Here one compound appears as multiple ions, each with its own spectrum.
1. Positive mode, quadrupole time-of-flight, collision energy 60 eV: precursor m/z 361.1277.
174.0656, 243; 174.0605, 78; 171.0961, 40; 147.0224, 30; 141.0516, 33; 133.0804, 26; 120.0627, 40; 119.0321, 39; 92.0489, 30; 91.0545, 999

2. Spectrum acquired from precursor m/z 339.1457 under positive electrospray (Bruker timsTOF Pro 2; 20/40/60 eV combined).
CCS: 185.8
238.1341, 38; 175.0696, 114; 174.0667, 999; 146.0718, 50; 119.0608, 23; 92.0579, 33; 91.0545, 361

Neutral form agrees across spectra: 338.1385 from 361.1277 as [M+Na]+; 338.1384 from 339.1457 as [M+H]+.
{"formula": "C18H18N4O3", "fragments": "from the [M+H]+ precursor, 174.0667 C9H8N3O+; 146.0718 C8H8N3+; 91.0545 C7H7+", "smiles": "Cc1cc(C)n2ncc(C(=O)NCC(=O)OCc3ccccc3)c2n1"}
